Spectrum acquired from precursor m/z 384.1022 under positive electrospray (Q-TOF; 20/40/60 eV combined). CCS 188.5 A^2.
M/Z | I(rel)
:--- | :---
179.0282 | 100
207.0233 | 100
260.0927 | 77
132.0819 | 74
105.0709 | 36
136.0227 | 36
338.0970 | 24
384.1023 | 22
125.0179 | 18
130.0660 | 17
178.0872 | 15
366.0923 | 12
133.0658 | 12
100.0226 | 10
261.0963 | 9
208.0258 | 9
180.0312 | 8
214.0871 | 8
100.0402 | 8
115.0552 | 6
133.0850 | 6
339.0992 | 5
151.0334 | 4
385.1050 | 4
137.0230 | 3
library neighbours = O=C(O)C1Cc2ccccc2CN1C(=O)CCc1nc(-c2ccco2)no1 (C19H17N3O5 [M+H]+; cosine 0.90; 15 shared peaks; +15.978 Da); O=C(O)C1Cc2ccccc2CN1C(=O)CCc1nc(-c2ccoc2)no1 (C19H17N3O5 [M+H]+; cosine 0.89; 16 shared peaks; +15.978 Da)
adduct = [M+H]+
neutral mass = 383.0940
formula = C19H17N3O4S
fragments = 179.0282 C8H7N2OS+, 132.0819 C9H10N+, 105.0709 C8H9+
smiles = C(CC(=O)N1Cc2ccccc2CC1C(=O)O)c1nc(-c2ccsc2)no1
